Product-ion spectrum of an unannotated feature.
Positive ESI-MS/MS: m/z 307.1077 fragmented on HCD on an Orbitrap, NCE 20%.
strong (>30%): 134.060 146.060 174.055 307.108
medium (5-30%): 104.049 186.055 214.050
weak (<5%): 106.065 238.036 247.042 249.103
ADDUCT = [M+H]+
NEUTRAL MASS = 306.1004
PRECURSOR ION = C18H15N2O3+
FORMULA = C18H14N2O3
RDBE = 13
SMILES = O=C(COC(=O)c1ccc2ccccc2n1)Nc1ccccc1
